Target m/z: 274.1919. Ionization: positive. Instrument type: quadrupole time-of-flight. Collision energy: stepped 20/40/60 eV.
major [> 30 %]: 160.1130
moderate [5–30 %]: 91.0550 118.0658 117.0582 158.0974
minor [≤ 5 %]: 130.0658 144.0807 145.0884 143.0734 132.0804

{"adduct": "[M+H]+", "neutral_mass": "273.1841", "precursor_ion": "C16H24N3O+", "diagnostic_ions": "91.0550 = benzyl/tropylium", "formula": "C16H23N3O", "rdbe": "7", "smiles": "CN(Cc1ccccc1N1CCCC1)C(=O)C1(N)CC1"}
